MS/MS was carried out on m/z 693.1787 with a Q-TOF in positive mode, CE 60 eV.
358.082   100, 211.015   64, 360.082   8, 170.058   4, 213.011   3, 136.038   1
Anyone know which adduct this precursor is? [2M+Na]+
Exact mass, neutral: 335.0940
Identify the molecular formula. C15H17N3O4S
Substructures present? methoxy, carbamate, thioether, benzene ring
Give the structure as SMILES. COc1ccccc1Cc1nnc(SCCN2CCOC2=O)o1
